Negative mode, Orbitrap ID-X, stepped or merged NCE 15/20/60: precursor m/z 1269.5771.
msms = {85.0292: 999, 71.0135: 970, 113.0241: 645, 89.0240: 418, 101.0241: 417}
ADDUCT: [M+HCOO]-
FORMULA: C57H92O28
RDBE: 12
NP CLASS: Terpenoids > Triterpenoids
GROUPS: ester, alcohol, glycoside
SMILES: CC1OC(OC2C(OC(=O)C34CCC(C)(C)CC3C3=CCC5C6(C)CC(O)C(OC7OC(CO)C(O)C(O)C7O)C(C)(CO)C6C(O)CC5(C)C3(C)CC4O)OCC(O)C2O)C(O)C(O)C1OC1OCC(O)C(OC2OCC(O)(CO)C2O)C1O
NAME: Butyroside B
REPORTED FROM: Diploknema butyracea
